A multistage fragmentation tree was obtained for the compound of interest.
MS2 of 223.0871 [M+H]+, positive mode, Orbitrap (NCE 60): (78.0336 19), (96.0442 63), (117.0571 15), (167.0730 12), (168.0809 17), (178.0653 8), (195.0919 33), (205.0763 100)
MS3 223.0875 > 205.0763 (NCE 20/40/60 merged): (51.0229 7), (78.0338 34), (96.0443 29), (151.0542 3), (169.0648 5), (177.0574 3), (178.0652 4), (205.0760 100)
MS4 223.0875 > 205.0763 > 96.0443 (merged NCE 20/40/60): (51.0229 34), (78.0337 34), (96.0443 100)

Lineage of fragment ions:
C14H11N2O+ -(H2O)-> C14H9N2+
FORMULA: C14H10N2O
CLASS: Indolines
SMILES: O=C1Nc2ccccc2C1=Cc1ccccn1
